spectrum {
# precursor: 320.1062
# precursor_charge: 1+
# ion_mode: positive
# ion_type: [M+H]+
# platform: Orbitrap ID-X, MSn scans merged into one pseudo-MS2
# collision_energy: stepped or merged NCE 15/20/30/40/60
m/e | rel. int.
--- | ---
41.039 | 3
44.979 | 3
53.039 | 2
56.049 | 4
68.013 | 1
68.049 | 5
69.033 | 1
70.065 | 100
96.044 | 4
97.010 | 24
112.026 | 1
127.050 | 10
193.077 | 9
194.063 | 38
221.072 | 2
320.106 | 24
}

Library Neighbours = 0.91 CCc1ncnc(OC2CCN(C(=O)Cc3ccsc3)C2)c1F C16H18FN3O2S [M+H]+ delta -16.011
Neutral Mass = 319.0991
Formula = C15H17N3O3S
Fragments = 194.063 C10H12NOS+, 127.050 C5H7N2O2+, 97.010 C5H5S+, 70.065 C4H8N+, 68.049 C4H6N+
Smiles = COc1nccnc1OC1CCN(C(=O)Cc2ccsc2)C1
